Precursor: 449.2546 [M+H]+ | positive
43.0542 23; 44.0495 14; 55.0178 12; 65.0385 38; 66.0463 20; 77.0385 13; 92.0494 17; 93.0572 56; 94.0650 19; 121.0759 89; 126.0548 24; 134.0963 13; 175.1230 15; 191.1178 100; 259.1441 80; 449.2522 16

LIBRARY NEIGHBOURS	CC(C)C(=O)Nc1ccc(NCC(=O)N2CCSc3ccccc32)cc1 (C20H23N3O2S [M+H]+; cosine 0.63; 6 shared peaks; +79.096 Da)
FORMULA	C26H32N4O3
DIAGNOSTIC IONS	77.0385 = phenyl
RDBE	13
NAME	2-METHYL-N-(3-{4-[4-(3-METHYLPHENYL)PIPERAZINE-1-CARBONYL]-2-OXOPYRROLIDIN-1-YL}PHENYL)PROPANAMIDE
SMILES	Cc1cccc(N2CCN(C(=O)C3CC(=O)N(c4cccc(NC(=O)C(C)C)c4)C3)CC2)c1
INSTRUMENT	Orbitrap ID-X, MSn scans merged into one pseudo-MS2
COLLISION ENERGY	NCE 20/30/40/60 merged
